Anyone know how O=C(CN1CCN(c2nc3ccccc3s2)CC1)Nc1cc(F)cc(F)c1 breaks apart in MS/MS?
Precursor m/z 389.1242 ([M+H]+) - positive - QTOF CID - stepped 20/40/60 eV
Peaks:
strong (>30%): 177.0490 389.1257 [C19H19F2N4OS+]
medium (5-30%): 82.0662 [C5H8N+] 150.0383 151.0335 203.0647 232.0910
weak (<5%): 80.0507 109.0114 136.0221 [C7H6NS+] 163.0327 [C8H7N2S+] 189.0489
Collision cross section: 194.6
